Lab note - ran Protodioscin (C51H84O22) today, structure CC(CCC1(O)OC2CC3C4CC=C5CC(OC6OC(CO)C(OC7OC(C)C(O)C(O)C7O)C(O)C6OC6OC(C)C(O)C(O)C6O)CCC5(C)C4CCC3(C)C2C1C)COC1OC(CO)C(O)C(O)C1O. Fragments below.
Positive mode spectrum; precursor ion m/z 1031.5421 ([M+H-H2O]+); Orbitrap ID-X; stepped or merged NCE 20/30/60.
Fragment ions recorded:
m/e: 85.0282; 129.0545; 253.1956; 71.0490; 271.2063; 167.1067; 109.0645; 147.0651; 69.0697; 115.0752; 111.0438; 83.0489; 157.1012; 127.0388; 293.1237; 239.0919
Intensity: 100; 50; 49; 48; 24; 17; 15; 15; 12; 12; 12; 12; 9; 9; 8; 8
ion: C4H5O2+; C6H9O3+; -; C4H7O+; -; -; -; C6H11O4+; C5H9+; -; C6H7O2+; C5H7O+; -; C6H7O3+; C12H21O8+; C12H15O5+
